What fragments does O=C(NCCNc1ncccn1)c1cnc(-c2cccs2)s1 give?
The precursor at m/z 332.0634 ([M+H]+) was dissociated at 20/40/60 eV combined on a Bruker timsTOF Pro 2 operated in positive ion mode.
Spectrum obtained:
165.9785 100
193.9735 50
237.0159 36
332.0642 31
314.0537 13
122.0062 13
122.0717 12
165.0775 7
138.9673 5
239.0122 4
